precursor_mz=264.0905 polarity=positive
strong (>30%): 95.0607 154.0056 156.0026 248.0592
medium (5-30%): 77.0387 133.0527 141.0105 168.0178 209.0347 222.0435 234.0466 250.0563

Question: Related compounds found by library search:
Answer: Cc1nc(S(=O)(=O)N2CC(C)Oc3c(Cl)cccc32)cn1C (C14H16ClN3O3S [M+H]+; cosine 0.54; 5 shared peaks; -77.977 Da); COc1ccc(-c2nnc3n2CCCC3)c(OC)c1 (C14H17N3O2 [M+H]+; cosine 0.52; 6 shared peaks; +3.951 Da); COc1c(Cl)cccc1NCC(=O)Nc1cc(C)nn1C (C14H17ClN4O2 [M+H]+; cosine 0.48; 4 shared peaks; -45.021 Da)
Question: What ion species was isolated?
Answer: [M+H]+
Question: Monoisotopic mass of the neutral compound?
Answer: 263.0825
Question: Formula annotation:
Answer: C13H14ClN3O
Question: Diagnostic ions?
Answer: 77.0387 = phenyl
Question: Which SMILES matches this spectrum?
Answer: n12c(nnc1-c1ccc(Cl)cc1OC)CCCC2
Question: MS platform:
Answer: Bruker timsTOF Pro 2
Question: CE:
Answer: 60 eV
Question: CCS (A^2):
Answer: 157.9
